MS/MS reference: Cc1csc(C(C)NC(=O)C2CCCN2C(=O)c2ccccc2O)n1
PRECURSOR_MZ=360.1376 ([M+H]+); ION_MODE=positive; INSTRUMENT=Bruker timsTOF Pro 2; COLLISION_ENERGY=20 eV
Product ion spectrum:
'70.0652' '22'
'121.0287' '4'
'126.0376' '12'
'143.0640' '5'
'190.0870' '93'
'217.0969' '3'
'218.0816' '80'
'240.1170' '100'
'242.1145' '8'
'342.1265' '5'
'360.1380' '65'
Collision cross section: 179.8
